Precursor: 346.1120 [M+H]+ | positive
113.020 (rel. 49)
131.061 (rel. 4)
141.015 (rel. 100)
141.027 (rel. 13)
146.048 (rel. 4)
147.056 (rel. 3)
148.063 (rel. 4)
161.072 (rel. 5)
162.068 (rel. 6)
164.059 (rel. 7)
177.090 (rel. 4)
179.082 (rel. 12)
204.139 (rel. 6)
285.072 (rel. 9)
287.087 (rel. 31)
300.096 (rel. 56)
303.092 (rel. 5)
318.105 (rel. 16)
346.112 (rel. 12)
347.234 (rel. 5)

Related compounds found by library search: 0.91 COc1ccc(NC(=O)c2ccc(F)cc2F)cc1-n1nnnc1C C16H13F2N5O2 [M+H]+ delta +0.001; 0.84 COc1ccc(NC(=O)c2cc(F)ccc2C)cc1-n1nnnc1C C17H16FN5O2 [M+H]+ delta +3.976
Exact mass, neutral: 345.1037
Determine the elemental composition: C16H13F2N5O2
How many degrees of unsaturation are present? 12
Structural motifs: amide, methoxy, benzene ring, aryl fluoride
Annotation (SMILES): COc1ccc(NC(=O)c2ccc(F)c(F)c2)cc1-n1nnnc1C
Instrument: Bruker timsTOF Pro 2
Which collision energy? 20/40/60 eV combined
CCS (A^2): 186.1
